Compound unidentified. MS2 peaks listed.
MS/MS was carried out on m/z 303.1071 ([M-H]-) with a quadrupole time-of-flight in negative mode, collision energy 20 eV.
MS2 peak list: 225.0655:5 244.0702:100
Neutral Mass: 304.1147
Formula: C12H15F3N4O2
Rdbe: 6
Smiles: c1cc(C(F)(F)F)nnc1N1CCCC(O)(CC(N)=O)C1
